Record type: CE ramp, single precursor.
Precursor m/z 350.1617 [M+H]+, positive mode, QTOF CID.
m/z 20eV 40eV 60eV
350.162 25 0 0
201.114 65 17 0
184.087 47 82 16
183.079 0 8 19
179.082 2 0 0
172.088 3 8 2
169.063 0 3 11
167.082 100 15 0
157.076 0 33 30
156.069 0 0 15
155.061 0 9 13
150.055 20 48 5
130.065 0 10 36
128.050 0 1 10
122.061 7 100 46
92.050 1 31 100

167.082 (C8H11N2O2+) dominates at low energy and 92.050 (C6H6N+) at high energy.
FORMULA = C19H19N5O2
SMILES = COc1cccnc1CC(=O)N1CCc2nc[nH]c2C1c1cccnc1
NAME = 2-(3-methoxypyridin-2-yl)-1-[4-(pyridin-3-yl)-3H,4H,5H,6H,7H-imidazo[4,5-c]pyridin-5-yl]ethan-1-one
